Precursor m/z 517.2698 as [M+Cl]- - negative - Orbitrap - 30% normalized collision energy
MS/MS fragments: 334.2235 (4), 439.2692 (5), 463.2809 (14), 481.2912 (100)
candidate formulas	C26H38N6O3 (-0.3 ppm), C25H46Cl2F2N2 (-0.4 ppm), C34H42S (-0.7 ppm); 48 CHNOPSFCl formulas within 5 ppm
formula	C26H38N6O3
fragments	481.2912 C26H37N6O3-; 463.2809 C26H35N6O2-; 334.2235 C17H28N5O2-
groups	amide, guanidine, benzene ring
smiles	NC(=O)C(Cc1ccccc1)NC(=O)C(CCCN=C(N)N)NC(=O)C12CC3CC(CC(C3)C1)C2
